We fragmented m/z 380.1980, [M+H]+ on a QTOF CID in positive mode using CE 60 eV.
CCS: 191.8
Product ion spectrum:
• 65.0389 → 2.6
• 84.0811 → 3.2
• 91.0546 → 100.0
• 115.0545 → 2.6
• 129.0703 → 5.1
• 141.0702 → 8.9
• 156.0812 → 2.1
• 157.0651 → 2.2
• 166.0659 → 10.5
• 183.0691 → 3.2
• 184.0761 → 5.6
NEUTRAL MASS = 379.1896
FORMULA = C22H25N3O3
FRAGMENTS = 184.0761 C12H10NO+; 183.0691 C12H9NO+; 166.0659 C12H8N+; 91.0546 C7H7+; 84.0811 C5H10N+
DIAGNOSTIC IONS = 91.0546 = benzyl/tropylium, 84.0811 = tetrahydropyridinium (piperidine type)
SMILES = O=C(c1ccnc(OCc2ccccc2)c1)N1CCCC(N2CCCC2=O)C1
NAME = 1-{1-[2-(benzyloxy)pyridine-4-carbonyl]piperidin-3-yl}pyrrolidin-2-one
